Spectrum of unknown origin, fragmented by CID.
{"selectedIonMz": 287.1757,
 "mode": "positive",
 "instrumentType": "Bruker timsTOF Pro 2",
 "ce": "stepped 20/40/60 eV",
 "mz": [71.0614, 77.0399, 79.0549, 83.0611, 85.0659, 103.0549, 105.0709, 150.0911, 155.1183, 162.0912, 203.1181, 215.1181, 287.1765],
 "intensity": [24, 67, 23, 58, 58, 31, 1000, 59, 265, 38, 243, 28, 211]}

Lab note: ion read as [M+H]+, so M = 287.1757 - 1.0073 = 286.1684 Da.
With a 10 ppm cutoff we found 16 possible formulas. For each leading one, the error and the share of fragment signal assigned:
C17H22N2O2 +1.0 ppm, 100%
C7H20F2N8O2 +2.4 ppm, 94%
C10H19FN8O +6.4 ppm, 100%
Result: C17H22N2O2 (+1.0 ppm, RDBE 8). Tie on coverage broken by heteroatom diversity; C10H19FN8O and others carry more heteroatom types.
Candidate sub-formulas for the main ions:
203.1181 C12H15N2O+, loss of C5H8O
155.1183 C8H15N2O+, loss of C9H8O
150.0911 C9H12NO+, loss of C8H11NO
105.0709 C8H9+, loss of C9H14N2O2
85.0659 C5H9O+, loss of C12H14N2O
83.0611 C4H7N2+, loss of C13H16O2
77.0399 C6H5+, loss of C11H18N2O2; phenyl
Verdict: N-(2-cyanoethyl)-2-(3-methylphenyl)-N-(oxan-4-yl)acetamide, formula C17H22N2O2, SMILES Cc1cccc(CC(=O)N(CCC#N)C2CCOCC2)c1.
